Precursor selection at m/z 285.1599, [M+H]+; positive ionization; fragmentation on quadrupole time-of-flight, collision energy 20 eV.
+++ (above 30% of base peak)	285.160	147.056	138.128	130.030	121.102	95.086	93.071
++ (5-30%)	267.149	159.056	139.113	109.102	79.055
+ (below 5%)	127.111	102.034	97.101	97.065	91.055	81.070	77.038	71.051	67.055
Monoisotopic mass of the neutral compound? 284.1525. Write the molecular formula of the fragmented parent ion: C17H21N2O2+. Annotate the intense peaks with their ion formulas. 130.030 C8H4NO+, 121.102 C9H13+, 95.086 C7H11+. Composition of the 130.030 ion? C8H4NO+. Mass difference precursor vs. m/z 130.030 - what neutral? C9H17NO. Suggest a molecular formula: C17H20N2O2. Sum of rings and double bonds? 9. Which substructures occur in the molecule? amide, nitrile, benzene ring. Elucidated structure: C1COC2(CCC2)CC1CNC(=O)c1cccc(C#N)c1.
